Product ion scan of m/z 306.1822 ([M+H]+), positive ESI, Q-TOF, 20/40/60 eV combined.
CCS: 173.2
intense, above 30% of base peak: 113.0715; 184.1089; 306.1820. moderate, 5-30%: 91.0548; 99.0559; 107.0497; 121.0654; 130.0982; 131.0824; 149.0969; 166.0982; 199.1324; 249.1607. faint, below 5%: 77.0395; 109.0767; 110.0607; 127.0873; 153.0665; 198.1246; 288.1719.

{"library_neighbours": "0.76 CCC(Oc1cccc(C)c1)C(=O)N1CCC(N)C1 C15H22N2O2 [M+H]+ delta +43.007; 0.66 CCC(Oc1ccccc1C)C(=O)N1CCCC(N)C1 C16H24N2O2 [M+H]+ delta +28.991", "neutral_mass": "305.1739", "formula": "C16H23N3O3", "fragments": "184.1089 C8H14N3O2+; 149.0969 C10H13O+; 130.0982 C5H12N3O+; 121.0654 C8H9O+; 113.0715 C5H9N2O+; 107.0497 C7H7O+; 99.0559 C4H7N2O+; 91.0548 C7H7+", "smiles": "CCC(Oc1ccccc1C)C(=O)N1CC(NC(=O)NC)C1"}
